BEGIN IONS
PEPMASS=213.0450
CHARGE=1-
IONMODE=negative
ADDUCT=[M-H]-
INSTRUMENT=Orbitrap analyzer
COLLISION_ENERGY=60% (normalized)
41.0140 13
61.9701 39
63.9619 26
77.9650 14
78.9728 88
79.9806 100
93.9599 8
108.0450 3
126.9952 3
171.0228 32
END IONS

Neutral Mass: 214.0524
Precursor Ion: C7H9N4O2S-
Fragments: 63.9619 O2S-, 41.0140 CHN2-
Formula: C7H10N4O2S
Rdbe: 5
Class: Benzenoids > Benzene and substituted derivatives > Benzenesulfonamides
Groups: aniline nitrogen; sulfonamide; guanidine; benzene ring
Smiles: NC(N)=NS(=O)(=O)c1ccc(N)cc1
Name: sulfaguanidine
